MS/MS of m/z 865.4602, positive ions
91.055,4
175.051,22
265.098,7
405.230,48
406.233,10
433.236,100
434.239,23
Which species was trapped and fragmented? [2M+H]+
Neutral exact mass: 432.2274
Proposed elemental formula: C24H28N6O2
Diagnostic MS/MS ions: 91.055 = benzyl/tropylium
Which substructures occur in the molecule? amide; methoxy; tertiary amine; benzene ring; piperidine; pyrrolidine
Structure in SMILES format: COc1ccc(C(=O)N2CCC3(CCN(Cc4ccccc4)C3)CC2)cc1-n1cnnn1
MS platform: Bruker timsTOF Pro 2
Collision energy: 20/40/60 eV combined
CCS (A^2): 285.1
